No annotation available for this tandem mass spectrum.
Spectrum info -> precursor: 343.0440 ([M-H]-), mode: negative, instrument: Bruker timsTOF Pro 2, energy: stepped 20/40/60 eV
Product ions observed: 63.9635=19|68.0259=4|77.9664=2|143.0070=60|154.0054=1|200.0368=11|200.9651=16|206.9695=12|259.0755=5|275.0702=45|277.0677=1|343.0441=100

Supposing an [M-H]- ion, M works out to 343.0440 + 1.0073 = 344.0513 Da.
Taking C13H14ClFN4O2S from the 128 candidates at 10 ppm (+0.8 ppm error, RDBE 8).
Going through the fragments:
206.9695 C7H5ClFO2S-, loss of C6H8N4
143.0070 C7H5ClF-, loss of C6H8N4O2S
68.0259 C2H2N3-, loss of C11H11ClFNO2S
63.9635 O2S-, loss of C13H13ClFN4
Our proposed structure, O=S(=O)(Cc1cc(Cl)ccc1F)NC1CCCn2ncnc21, matches the formula C13H14ClFN4O2S.
